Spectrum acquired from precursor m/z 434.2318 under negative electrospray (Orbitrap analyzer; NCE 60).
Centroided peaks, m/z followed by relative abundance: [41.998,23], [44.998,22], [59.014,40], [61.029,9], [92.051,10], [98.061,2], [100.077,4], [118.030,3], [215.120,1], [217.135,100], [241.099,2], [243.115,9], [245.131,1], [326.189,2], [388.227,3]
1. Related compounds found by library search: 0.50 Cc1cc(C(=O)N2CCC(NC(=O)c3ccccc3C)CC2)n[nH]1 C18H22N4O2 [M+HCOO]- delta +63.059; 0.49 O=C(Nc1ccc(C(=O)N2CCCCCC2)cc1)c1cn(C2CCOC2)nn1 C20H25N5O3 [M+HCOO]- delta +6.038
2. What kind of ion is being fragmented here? [M+HCOO]-
3. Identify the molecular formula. C21H31N3O4
4. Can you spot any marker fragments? 41.998 = cyanate
5. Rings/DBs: 8
6. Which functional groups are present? amide, alcohol, urea, benzene ring, piperidine
7. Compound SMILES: C(O)COC1CCN(C(=O)Nc2ccc(C(=O)N3CCCCCC3)cc2)CC1
